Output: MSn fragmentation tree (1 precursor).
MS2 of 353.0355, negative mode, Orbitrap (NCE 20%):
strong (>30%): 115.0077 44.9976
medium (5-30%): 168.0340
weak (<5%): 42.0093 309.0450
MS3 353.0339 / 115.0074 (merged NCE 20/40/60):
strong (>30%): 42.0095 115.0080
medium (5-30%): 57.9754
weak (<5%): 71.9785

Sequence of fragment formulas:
C9H9N10O2S2-, minus C7H6N6O2S gives C2H3N4S-
- State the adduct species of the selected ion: [M+HCOO]-
- Give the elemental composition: C8H8N10S2
- Give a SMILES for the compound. Cn1nnnc1Sc1ccc(Sc2nnnn2C)nn1
